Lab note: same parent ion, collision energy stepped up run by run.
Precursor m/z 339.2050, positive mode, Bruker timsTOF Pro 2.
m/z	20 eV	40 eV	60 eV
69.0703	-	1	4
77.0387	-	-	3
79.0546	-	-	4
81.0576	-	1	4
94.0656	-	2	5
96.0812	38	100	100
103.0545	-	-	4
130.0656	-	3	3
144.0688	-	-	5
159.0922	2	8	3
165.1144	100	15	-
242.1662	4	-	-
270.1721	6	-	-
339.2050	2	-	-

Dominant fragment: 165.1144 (C8H13N4+) at low energy, 96.0812 (C6H10N+) at high energy.
- Adduct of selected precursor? [M+H]+
- Fragment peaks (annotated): 165.1144 C8H13N4+; 96.0812 C6H10N+
- Chemical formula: C17H22N8
- Connectivity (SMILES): Cc1cccc(C)c1-n1nnnc1CN1CCCC1Cn1cncn1
